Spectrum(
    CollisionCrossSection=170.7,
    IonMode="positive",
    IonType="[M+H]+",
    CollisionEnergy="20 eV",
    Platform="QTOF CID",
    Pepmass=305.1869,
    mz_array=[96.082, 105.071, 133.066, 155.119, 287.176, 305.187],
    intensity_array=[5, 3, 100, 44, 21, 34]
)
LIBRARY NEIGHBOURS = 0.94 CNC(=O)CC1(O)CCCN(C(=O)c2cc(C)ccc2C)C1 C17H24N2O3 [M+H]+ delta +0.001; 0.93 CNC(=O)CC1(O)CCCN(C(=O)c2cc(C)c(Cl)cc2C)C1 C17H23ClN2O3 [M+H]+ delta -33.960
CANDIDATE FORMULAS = C10H24N8OS (+0.8 ppm), C17H24N2O3 (+3.1 ppm), C10H21FN8O2 (+8.1 ppm), C14H25F5O (-9.6 ppm); 16 CHNOPSFCl formulas within 10 ppm
FORMULA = C17H24N2O3
NEUTRAL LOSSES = H2O (water) to 287.176
GROUPS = amide; alcohol; benzene ring; piperidine
SMILES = C1CCN(C(=O)c2cccc(C)c2C)CC1(O)CC(=O)NC
